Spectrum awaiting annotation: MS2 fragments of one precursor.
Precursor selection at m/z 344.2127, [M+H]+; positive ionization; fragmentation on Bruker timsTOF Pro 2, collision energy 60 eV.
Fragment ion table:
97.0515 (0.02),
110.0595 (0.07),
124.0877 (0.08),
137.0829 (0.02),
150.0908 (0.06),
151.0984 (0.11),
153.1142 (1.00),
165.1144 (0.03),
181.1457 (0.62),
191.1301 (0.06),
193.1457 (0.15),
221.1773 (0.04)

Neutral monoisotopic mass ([M+H]+): 344.2127 - 1.0073 = 343.2054 Da
Formula: C15H29N5O2S, +3.6 ppm, RDBE 4 (one of 24 candidates at 10 ppm).
Can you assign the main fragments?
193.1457 C10H17N4+, loss of C5H13NO2S
181.1457 C9H17N4+, loss of C6H13NO2S
153.1142 C7H13N4+, loss of C8H17NO2S
151.0984 C7H11N4+, loss of C8H19NO2S
124.0877 C6H10N3+, loss of C9H20N2O2S
Match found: C15H29N5O2S / CCCCc1nnc(N2CCC(S(=O)(=O)NC(C)C)C2)n1CC
